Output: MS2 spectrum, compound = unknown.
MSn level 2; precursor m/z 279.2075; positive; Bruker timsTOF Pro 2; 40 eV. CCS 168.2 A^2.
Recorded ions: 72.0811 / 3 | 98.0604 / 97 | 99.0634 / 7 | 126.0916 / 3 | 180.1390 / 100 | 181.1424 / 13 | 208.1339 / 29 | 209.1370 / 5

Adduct [M+H]+ -> M = 279.2075 - 1.0073 = 278.2002 Da
Q: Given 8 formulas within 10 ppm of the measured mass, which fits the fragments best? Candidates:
C9H26N8S +0.4 ppm, 51%
C16H26N2O2 +2.9 ppm, 90%
C11H27ClN6 +5.9 ppm, 12%
C9H23FN8O +8.4 ppm, 90%
Tie-break: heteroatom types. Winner C16H26N2O2 (+2.9 ppm, RDBE 5); runner-up C9H23FN8O needs more element kinds.
How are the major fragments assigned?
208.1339 C12H18NO2+, loss of pyrrolidine (C4H9N)
180.1390 C11H18NO+, loss of C5H9NO
98.0604 C5H8NO+, loss of C11H19NO
72.0811 C4H10N+, loss of C12H17NO2
Best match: C1CCN(C(=O)C2CCC(C(=O)N3CCCC3)CC2)C1 [C16H26N2O2]
